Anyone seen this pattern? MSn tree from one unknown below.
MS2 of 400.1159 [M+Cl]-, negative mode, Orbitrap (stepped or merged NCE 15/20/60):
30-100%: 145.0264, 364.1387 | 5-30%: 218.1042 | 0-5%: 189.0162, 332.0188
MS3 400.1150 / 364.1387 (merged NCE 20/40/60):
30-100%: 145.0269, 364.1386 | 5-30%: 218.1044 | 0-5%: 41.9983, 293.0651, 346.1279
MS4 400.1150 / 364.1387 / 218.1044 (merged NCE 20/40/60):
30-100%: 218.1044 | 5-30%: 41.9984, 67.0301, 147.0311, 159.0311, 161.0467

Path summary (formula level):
C17H18ClF3N5O-, minus ClH gives C17H17F3N5O-, minus C7H5F3 gives C10H12N5O-
{"formula": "C17H18F3N5O", "smiles": "CN1CCN(c2ncc(NC(=O)c3ccc(C(F)(F)F)cc3)cn2)CC1"}
